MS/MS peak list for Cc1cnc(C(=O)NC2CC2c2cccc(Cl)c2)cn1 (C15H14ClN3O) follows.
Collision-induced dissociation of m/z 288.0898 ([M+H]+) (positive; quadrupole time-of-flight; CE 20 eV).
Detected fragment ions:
**Major (over 30%)** 93.0453 [C5H5N2+] 121.0401 [C6H5N2O+] 151.0317 [C9H8Cl+] 270.0805 [C15H13ClN3+]
**Moderate (5 to 30%)** 115.0548 [C9H7+] 116.0625 [C9H8+] 125.0161 [C7H6Cl+] 139.0313 [C8H8Cl+] 150.0671 288.0910 [C15H15ClN3O+]
**Minor (up to 5%)** 138.0671 234.1028 [C15H12N3+] 243.0687
